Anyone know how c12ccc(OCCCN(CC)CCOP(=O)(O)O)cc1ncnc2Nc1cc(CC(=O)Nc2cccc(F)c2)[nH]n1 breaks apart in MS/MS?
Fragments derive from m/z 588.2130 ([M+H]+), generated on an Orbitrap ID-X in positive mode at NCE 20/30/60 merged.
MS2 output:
# Major (over 30%)
84.0807 [C5H10N+]; 112.1120 [C7H14N+]; 490.2358 [C26H29FN7O2+]
# Moderate (5 to 30%)
56.0494 [C3H6N+]; 72.0807 [C4H10N+]; 86.0963 [C5H12N+]; 102.0913 [C5H12NO+]; 130.1227 [C7H16NO+]; 210.0892 [C7H17NO4P+]; 212.0823; 224.0824; 240.0886; 252.1140; 266.1044; 280.1201; 588.2131 [C26H32FN7O6P+]
# Minor (up to 5%)
58.0651 [C3H8N+]; 70.0651 [C4H8N+]; 98.0964 [C6H12N+]; 172.0509
